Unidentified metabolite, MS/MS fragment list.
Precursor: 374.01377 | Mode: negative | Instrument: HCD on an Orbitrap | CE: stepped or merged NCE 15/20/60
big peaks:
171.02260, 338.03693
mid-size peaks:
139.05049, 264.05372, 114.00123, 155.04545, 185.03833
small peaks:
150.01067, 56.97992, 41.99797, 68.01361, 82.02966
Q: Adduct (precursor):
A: [M+Cl]-
Q: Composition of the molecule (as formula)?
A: C14H14ClN3O3S
Q: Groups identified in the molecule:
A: amide, thioether, benzene ring, pyrimidine, aryl chloride
Q: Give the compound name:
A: N-(4-chlorophenyl)-2-[(1,3-dimethyl-2,6-dioxo-1,2,3,6-tetrahydro-4-pyrimidinyl)sulfanyl]acetamide
Q: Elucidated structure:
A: Cn1c(SCC(=O)Nc2ccc(Cl)cc2)cc(=O)n(C)c1=O
